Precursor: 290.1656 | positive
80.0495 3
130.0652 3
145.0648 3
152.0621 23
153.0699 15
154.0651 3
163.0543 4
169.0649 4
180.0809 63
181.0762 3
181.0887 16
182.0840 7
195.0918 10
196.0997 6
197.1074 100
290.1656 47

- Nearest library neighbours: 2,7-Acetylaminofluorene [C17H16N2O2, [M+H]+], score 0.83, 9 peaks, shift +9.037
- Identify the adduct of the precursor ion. [M+H]+
- What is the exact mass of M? 289.1579
- What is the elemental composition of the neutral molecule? C19H19N3
- Which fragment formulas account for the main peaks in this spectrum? 197.1074 C13H13N2+, 196.0997 C13H12N2+, 195.0918 C13H11N2+, 181.0887 C13H11N+, 180.0809 C13H10N+, 163.0543 C13H7+
- Into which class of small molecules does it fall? Benzenoids / Triphenyl compounds
- Structure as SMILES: Nc1ccc(C(c2ccc(N)cc2)c2ccc(N)cc2)cc1
- MS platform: Orbitrap ID-X, MSn scans merged into one pseudo-MS2
- Collision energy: stepped or merged NCE 20/40/45/60
